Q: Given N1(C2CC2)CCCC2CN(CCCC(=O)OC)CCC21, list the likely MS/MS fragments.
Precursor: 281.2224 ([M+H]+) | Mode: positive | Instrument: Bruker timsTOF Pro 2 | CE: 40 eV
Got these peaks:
|M/Z|height|
|:---|:---|
|101.060|100|
|130.087|15|
|124.113|15|
|98.060|13|
|112.112|10|
|281.223|6|
|138.128|5|
|96.082|5|
|156.102|4|
|110.097|4|
|70.066|3|
|150.129|3|
